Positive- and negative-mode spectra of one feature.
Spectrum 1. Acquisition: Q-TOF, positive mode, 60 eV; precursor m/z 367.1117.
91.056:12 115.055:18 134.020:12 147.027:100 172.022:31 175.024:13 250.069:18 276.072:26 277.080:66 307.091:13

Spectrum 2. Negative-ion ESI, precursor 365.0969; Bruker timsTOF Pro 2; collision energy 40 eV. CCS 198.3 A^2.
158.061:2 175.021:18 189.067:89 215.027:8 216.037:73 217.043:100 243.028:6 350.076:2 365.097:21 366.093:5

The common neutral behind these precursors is 366.1044 from 367.1117 as [M+H]+; 366.1042 from 365.0969 as [M-H]-.
1. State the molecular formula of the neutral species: C20H18N2O3S
2. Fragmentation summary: from the [M-H]- precursor, 217.043 C11H9N2OS-; 216.037 C11H8N2OS-
3. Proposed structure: COC(C(=O)Nc1nc(-c2ccc3c(c2)COC3)cs1)c1ccccc1
